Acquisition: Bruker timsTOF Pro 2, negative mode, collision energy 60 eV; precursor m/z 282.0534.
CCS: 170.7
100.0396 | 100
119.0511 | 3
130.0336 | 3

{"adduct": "[M-H]-", "formula": "C13H14ClNO4", "precursor_ion": "C13H13ClNO4-", "fragments": "119.0511 C8H7O-; 100.0396 C4H6NO2-", "smiles": "COc1ccc(CC(=O)NC2(C(=O)O)CC2)c(Cl)c1"}
